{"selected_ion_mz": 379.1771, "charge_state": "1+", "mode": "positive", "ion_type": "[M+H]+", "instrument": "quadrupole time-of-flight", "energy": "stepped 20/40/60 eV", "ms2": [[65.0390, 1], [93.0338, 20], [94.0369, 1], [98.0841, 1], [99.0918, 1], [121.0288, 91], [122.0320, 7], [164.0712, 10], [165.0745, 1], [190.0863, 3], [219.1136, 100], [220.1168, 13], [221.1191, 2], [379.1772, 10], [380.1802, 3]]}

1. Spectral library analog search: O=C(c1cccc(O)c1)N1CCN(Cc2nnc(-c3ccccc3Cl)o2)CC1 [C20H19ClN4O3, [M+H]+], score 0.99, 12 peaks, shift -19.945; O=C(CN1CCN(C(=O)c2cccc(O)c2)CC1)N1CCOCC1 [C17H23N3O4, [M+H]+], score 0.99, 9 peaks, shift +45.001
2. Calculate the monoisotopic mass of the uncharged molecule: 378.1692
3. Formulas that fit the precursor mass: C20H30Cl2F2 (+1.5 ppm), C21H22N4O3 (+1.7 ppm), C19H24F2N4S (+2.2 ppm), C21H30O2S2 (+2.9 ppm), C14H19FN10O2 (+5.8 ppm); 88 CHNOPSFCl formulas within 10 ppm
4. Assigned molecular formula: C21H22N4O3
5. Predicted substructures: amide, phenol, tertiary amine, benzene ring, piperazine
6. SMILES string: C1CN(Cc2nnc(-c3ccccc3C)o2)CCN1C(=O)c1cccc(O)c1
